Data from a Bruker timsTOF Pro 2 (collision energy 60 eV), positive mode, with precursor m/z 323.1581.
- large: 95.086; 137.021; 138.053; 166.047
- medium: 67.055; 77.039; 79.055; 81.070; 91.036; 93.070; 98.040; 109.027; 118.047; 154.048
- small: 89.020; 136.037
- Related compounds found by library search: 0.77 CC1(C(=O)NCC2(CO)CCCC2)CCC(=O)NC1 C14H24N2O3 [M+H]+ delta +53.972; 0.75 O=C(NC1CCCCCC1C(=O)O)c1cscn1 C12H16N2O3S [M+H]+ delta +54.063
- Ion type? [M+H]+
- Monoisotopic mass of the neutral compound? 322.1504
- Candidate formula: C14H21F3N2O3
- Which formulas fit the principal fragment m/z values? 166.047 C6H7F3NO+; 154.048 C5H7F3NO+; 138.053 C5H7F3N+; 137.021 C5H4F3O+; 109.027 C4H4F3+; 95.086 C7H11+; 81.070 C6H9+; 67.055 C5H7+
- Elucidated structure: NC(=O)C1CN(C(=O)CC2(O)CCCCC2)CC1C(F)(F)F
